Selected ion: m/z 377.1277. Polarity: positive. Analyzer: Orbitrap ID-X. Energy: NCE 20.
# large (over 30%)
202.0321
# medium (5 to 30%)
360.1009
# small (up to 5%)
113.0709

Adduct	[M+H]+
Candidate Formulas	C20H17ClN6 (+0.3 ppm), C17H20N4O4S (-0.3 ppm), C17H26ClFN2S2 (-1.5 ppm), C14H18F2N4O6 (+2.6 ppm), C12H15F3N8O3 (-4.0 ppm); 65 CHNOPSFCl formulas within 5 ppm
Formula	C17H20N4O4S
Neutral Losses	H3N (ammonia) to 360.1009
Groups	carboxylic acid, amide, urea, benzene ring, thiazole
Smiles	Cc1nc(-c2ccccc2)sc1C(=O)NC(CCCNC(N)=O)C(=O)O
Name	EiM08-03954
